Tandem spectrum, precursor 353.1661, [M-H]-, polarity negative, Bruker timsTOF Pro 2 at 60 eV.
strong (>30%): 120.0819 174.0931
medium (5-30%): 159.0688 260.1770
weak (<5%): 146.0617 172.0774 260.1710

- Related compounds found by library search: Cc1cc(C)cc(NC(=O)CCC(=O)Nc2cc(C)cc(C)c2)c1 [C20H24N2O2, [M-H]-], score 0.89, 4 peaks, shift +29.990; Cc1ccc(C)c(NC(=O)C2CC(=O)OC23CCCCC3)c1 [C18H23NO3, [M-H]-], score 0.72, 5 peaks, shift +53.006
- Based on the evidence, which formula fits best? C16H26N4O3S
- Product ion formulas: 260.1770 C15H22N3O-, 174.0931 C11H12NO-, 120.0819 C8H10N-
- Degree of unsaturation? 6
- Give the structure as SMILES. CCc1ccc(NC(=O)C(C)N2CCN(S(=O)(=O)NC)CC2)cc1
